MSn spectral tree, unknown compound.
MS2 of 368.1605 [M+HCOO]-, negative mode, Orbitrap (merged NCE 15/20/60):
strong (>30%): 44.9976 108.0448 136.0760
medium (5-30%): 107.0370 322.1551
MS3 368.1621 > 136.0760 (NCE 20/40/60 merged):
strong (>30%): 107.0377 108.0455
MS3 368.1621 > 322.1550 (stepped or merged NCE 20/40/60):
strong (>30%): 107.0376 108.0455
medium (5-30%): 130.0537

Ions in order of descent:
C20H22N3O4- -(C12H12N2O3)-> C8H10NO-
C20H22N3O4- -(CH2O2)-> C19H20N3O2-
Question: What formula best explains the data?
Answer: C19H21N3O2
Question: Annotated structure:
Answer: CCOc1ccccc1NC(=O)Nc1cn(CC)c2ccccc12
